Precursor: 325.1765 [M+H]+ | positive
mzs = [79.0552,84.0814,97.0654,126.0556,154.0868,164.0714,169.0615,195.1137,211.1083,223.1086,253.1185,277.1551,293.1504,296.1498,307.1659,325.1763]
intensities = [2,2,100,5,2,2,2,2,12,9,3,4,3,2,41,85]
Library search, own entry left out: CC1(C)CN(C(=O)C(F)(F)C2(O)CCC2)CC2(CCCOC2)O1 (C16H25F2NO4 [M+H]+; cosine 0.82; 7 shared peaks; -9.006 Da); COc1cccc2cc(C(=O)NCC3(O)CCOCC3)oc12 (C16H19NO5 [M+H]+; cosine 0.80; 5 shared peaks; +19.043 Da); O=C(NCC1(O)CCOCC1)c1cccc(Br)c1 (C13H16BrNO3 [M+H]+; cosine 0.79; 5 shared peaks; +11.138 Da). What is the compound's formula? C16H24N2O5. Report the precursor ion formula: C16H25N2O5+. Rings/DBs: 6. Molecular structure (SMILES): COCc1cc(C(=O)N2CC(C)(C)OC3(CCCOC3)C2)no1. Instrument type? Bruker timsTOF Pro 2. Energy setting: 20 eV. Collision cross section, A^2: 173.7.
